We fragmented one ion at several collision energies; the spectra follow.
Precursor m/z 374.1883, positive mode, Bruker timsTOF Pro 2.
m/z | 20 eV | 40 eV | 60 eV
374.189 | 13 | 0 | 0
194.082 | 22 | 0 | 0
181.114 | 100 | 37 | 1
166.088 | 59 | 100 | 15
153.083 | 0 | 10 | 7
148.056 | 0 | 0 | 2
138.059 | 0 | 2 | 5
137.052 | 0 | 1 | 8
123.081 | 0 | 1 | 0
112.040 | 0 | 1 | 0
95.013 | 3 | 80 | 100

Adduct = [M+H]+
Fragments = 194.082 C10H12NO3+, 181.114 C10H14FN2+, 153.083 C8H10FN2+
Formula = C20H24FN3O3
Smiles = CC(C)C(NC(=O)c1ccco1)C(=O)N1CCCN(C)c2ccc(F)cc21
